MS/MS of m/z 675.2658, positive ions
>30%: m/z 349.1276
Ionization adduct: [2M+Na]+
Top-ranked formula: C17H18N4O3
Identify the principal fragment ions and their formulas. 349.1276 C17H18N4NaO3+
MS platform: Bruker timsTOF Pro 2
Collision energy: 20 eV
CCS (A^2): 255.1
